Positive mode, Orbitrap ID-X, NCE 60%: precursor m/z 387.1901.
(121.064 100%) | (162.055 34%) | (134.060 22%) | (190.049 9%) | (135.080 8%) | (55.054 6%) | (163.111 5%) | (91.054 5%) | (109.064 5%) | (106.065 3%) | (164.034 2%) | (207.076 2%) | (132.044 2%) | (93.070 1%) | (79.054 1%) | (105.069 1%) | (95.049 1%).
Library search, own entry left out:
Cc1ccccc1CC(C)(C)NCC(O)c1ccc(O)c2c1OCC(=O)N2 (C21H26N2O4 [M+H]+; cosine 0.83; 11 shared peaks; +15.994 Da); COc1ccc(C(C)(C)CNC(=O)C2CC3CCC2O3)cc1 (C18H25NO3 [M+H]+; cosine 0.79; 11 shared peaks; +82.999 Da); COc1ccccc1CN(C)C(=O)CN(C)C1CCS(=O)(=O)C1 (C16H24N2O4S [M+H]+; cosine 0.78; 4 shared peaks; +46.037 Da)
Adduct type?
[M+H]+
Candidate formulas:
C12H25F3N8OS (+1.1 ppm), C18H30ClF3O3 (-1.9 ppm), C16H30Cl2F2N4 (+3.3 ppm), C21H26N2O5 (-3.5 ppm); 43 CHNOPSFCl formulas within 5 ppm
Molecular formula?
C21H26N2O5
Parent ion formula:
C21H27N2O5+
What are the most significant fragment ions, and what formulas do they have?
162.055 C9H8NO2+, 134.060 C8H8NO+, 121.064 C8H9O+
Structure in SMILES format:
OC(CNC(C)(C)Cc1ccc(OC)cc1)c1cc(O)cc2c1OCC(=O)N2
What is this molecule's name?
Olodaterol
